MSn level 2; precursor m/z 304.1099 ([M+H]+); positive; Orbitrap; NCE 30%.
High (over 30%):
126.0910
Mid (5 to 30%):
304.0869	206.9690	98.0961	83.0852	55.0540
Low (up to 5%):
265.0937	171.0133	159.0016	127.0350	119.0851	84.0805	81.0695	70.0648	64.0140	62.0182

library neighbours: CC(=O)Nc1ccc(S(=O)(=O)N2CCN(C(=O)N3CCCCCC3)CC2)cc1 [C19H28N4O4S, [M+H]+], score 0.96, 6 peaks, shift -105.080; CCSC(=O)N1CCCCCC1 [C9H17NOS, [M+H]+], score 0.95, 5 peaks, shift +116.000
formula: C17H18ClNO2
precursor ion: C17H19ClNO2+
smiles: O=C(Oc1ccc2ccccc2c1Cl)N1CCCCCC1
